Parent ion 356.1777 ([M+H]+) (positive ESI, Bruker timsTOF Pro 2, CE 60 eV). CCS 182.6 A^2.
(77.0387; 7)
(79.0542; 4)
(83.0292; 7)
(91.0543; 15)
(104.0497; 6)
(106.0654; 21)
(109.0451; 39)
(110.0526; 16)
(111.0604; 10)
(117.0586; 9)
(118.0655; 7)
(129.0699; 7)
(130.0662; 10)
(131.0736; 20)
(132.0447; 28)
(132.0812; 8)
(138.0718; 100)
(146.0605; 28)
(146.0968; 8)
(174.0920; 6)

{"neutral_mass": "355.1696", "formula": "C20H22FN3O2", "smiles": "Cc1cc(F)ccc1NCC(=O)NCc1cccc(NC(=O)C2CC2)c1", "name": "N-[3-({2-[(4-fluoro-2-methylphenyl)amino]acetamido}methyl)phenyl]cyclopropanecarboxamide"}
